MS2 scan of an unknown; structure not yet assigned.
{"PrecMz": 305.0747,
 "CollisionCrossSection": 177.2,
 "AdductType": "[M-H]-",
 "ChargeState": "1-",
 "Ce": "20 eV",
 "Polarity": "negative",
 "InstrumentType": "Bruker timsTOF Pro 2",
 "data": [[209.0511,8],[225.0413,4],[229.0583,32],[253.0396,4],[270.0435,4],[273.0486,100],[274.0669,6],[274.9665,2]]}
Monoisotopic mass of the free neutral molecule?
306.0816
What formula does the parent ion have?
C15H11F2N2O3-
Fragment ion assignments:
273.0486 C14H7F2N2O2-, 229.0583 C13H7F2N2-, 209.0511 C13H6FN2-
What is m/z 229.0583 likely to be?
C13H7F2N2-
Annotated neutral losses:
CH4O (methanol) to 273.0486
Neutral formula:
C15H12F2N2O3
Compute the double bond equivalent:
10
Which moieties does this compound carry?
ester, amide, methoxy, benzene ring, pyridine, aryl fluoride
Molecular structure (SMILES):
COC(=O)C(NC(=O)c1ccncc1)c1cc(F)ccc1F
